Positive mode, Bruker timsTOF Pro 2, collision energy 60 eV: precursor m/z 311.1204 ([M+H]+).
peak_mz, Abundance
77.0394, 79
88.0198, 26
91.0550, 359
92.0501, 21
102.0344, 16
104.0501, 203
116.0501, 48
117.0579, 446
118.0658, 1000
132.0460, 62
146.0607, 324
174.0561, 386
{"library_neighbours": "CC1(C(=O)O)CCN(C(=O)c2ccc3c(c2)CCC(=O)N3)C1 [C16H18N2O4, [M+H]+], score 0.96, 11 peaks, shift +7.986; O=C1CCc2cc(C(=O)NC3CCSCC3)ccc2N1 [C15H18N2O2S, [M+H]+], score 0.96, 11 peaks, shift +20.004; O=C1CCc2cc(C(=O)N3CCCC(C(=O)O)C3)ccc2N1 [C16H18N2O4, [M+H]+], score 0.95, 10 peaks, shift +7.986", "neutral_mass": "310.1129", "formula": "C15H16F2N2O3", "groups": "amide; lactam; benzene ring; pyrrolidine", "smiles": "O=C1CCc2cc(C(=O)N3CCC(OC(F)F)C3)ccc2N1"}
